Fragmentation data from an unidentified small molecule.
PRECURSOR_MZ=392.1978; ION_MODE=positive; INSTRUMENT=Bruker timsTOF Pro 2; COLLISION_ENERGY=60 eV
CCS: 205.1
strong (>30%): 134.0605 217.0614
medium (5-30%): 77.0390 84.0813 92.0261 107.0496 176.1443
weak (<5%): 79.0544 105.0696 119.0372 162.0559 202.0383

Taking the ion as [M+H]+, the neutral mass is 392.1978 - 1.0073 = 391.1905 Da.
Q: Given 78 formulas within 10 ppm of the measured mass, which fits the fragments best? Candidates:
C18H28F3N3OS 0.0 ppm, 98%
C20H26FN3O4 -0.5 ppm, 99%
C23H25N3O3 +2.4 ppm, 99%
C13H23F2N9O3 +3.4 ppm, 99%
C18H26ClN7O +4.6 ppm, 98%
Parsimony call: C23H25N3O3 (+2.4 ppm, RDBE 13) beats C20H26FN3O4, which covers the fragments equally but needs more heteroatom kinds.
Assign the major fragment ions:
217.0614 C11H9N2O3+, loss of C12H17N
176.1443 C12H18N+, loss of C11H8N2O3
107.0496 C7H7O+, loss of C16H19N3O2
84.0813 C5H10N+, loss of C18H16N2O3; tetrahydropyridinium (piperidine type)
77.0390 C6H5+, loss of C17H21N3O3; phenyl
Substructure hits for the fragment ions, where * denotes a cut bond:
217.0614 *C(=O)c1nn(-c2ccc(OC)cc2)cc1O
176.1443 *N1CCC(c2ccccc2C)CC1
107.0496 *c1ccc(OC)cc1
84.0813 *C1CCN(*)CC1
The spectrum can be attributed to 1-(4-methoxyphenyl)-3-[4-(2-methylphenyl)piperidine-1-carbonyl]-1H-pyrazol-4-ol, C23H25N3O3, COc1ccc(-n2cc(O)c(C(=O)N3CCC(c4ccccc4C)CC3)n2)cc1.
